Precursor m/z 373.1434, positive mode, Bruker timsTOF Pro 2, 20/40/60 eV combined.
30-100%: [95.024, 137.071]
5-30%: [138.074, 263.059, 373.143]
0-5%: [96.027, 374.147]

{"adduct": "[M+H]+", "formula": "C19H21ClN4O2", "smiles": "CC(C)n1cc(C(=O)N2CCC(c3nc4cc(Cl)ccc4o3)CC2)cn1"}
